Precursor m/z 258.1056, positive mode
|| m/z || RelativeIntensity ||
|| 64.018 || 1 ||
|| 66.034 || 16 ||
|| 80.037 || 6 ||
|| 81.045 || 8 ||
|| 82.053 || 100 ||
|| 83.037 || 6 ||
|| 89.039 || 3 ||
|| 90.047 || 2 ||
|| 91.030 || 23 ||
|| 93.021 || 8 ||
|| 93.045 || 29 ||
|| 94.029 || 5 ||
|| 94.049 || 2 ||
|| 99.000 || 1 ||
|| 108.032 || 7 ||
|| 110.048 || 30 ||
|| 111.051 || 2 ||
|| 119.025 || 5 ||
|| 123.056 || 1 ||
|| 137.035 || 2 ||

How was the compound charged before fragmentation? [M+H]+
Which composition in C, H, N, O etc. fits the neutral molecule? C11H13F2N3O2
SMILES: C=CCNC(=O)Nc1cccc(OCC(F)F)n1
Proposed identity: 1-[6-(2,2-difluoroethoxy)pyridin-2-yl]-3-(prop-2-en-1-yl)urea
MS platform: Bruker timsTOF Pro 2
Energy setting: 60 eV
CCS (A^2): 154.9
